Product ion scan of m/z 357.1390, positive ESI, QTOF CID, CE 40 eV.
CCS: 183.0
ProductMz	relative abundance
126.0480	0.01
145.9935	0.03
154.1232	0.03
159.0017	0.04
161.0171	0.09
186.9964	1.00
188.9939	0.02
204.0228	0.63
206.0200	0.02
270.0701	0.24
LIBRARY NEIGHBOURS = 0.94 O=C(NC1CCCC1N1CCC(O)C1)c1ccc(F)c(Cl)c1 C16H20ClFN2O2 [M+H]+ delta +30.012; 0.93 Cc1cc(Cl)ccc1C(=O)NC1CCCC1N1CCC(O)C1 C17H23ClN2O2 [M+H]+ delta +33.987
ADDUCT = [M+H]+
CANDIDATE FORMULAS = C17H22ClFN2O3 (+4.0 ppm), C13H26FN2O4PS (-5.0 ppm), C12H25ClN4O4S (+9.0 ppm); 84 CHNOPSFCl formulas within 10 ppm
FORMULA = C17H22ClFN2O3
PRECURSOR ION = C17H23ClFN2O3+
FRAGMENTS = 270.0701 C13H14ClFNO2+, 204.0228 C8H8ClFNO2+, 186.9964 C8H5ClFO2+, 161.0171 C7H7ClFO+, 159.0017 C7H5ClFO+
NAME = 3-chloro-2-fluoro-N-[(1R,2S)-2-(3-hydroxypyrrolidin-1-yl)cyclopentyl]-5-methoxybenzamide
SMILES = c1(OC)cc(Cl)c(F)c(C(=O)NC2CCCC2N2CCC(O)C2)c1
